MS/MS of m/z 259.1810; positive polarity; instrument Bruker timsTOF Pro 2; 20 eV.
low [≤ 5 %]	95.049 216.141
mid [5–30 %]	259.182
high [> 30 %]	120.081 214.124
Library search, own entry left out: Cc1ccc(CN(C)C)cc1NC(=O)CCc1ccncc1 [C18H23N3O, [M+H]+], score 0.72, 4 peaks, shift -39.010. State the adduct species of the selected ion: [M+H]+. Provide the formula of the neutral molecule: C16H22N2O. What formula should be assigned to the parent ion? C16H23N2O+. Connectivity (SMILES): Cc1ccc(CN(C)C)cc1NC(=O)C1CC=CC1.
